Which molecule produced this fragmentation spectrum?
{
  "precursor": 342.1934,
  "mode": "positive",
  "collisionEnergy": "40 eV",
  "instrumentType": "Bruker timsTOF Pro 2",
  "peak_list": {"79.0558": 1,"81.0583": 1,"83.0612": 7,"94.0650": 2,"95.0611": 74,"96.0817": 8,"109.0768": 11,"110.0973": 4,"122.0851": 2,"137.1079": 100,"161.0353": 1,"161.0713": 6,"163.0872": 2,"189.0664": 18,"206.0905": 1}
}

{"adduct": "[M+H]+", "formula": "C18H23N5O2", "smiles": "CCn1c(=O)[nH]c2ccc(C(=O)NC(c3cnn(C)c3)C(C)C)cc21"}
